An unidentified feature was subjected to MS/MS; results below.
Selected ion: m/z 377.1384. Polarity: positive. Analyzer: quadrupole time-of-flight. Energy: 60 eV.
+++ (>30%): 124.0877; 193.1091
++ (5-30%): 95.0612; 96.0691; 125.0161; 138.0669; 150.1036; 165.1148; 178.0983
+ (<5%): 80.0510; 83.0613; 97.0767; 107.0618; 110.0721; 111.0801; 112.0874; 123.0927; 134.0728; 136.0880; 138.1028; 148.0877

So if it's [M+H]+, the molecule itself is 377.1384 - 1.0073 = 376.1311 Da.
Taking C18H21ClN4O3 from the 127 candidates at 10 ppm (+2.4 ppm error, RDBE 10).
Here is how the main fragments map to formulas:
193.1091 C9H13N4O+, loss of C9H9ClO2
178.0983 C9H12N3O+, loss of C9H10ClNO2
138.0669 C6H8N3O+, loss of C12H14ClNO2
124.0877 C6H10N3+, loss of C12H12ClNO3
95.0612 C5H7N2+, loss of C13H15ClN2O3
Confirmed: Cc1cc(N2CCC(NC(=O)COc3ccc(Cl)c(C)c3)C2=O)n(C)n1 (C18H21ClN4O3).
